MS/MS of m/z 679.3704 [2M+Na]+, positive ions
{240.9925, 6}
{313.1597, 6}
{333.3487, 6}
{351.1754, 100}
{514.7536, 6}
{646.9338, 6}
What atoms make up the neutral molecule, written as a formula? C18H24N4O2
Molecular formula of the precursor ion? C36H48N8NaO4+
Instrument: Bruker timsTOF Pro 2
CE: 60 eV
Collision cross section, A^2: 263.4
